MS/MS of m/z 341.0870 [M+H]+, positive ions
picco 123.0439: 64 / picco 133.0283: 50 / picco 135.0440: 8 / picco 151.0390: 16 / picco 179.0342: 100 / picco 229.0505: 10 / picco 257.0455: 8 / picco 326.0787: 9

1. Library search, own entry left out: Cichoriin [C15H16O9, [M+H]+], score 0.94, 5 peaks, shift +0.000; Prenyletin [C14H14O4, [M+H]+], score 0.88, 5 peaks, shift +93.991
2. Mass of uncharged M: 340.0794
3. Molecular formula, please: C15H16O9
4. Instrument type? Orbitrap ID-X
5. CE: 60% (normalized)
